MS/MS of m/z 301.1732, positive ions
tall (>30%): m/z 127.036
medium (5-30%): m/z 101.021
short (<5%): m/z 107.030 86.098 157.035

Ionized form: [M+H]+
Possible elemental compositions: C17H26ClFO (+1.0 ppm), C16H26FO2P (+1.6 ppm), C15H22F2N2O2 (+3.3 ppm), C17H29ClS (-6.4 ppm); 22 CHNOPSFCl formulas within 10 ppm
Top-ranked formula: C15H22F2N2O2
Precursor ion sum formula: C15H23F2N2O2+
SMILES: CC(CNC(=O)NC(C)C(C)CO)c1ccc(F)c(F)c1
Annotated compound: 1-[2-(3,4-difluorophenyl)propyl]-3-(4-hydroxy-3-methylbutan-2-yl)urea
Which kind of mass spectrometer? Bruker timsTOF Pro 2
Collision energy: 60 eV
